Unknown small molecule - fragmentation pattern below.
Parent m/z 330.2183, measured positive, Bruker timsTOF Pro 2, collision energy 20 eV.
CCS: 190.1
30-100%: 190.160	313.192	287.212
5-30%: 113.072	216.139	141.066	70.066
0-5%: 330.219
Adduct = [M+H]+
Neutral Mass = 329.2103
Precursor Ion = C19H28N3O2+
Fragments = 313.192 C19H25N2O2+; 287.212 C18H27N2O+; 216.139 C14H18NO+; 190.160 C13H20N+; 141.066 C6H9N2O2+; 113.072 C5H9N2O+; 70.066 C4H8N+
Neutral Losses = H3N (ammonia) to 313.192, CHNO (isocyanic acid) to 287.212
Diagnostic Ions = 70.066 = pyrrolinium (proline/pyrrolidine immonium)
Formula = C19H27N3O2
Rdbe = 8
Groups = amide; urea; benzene ring; piperidine; pyrrolidine
Smiles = Cc1cc(C)cc(C2CCN(C(=O)C3CCCN3C(N)=O)CC2)c1
